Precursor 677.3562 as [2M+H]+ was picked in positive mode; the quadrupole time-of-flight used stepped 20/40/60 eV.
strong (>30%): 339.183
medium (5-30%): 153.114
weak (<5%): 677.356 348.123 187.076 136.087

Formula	C19H22N4O2
Precursor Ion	C38H45N8O4+
Fragments	339.183 C19H23N4O2+, 187.076 C12H11O2+, 153.114 C7H13N4+, 136.087 C7H10N3+
Groups	amide, benzene ring
Smiles	Cc1nnc(CNC(=O)C2CC23CCOc2ccccc23)n1C1CC1
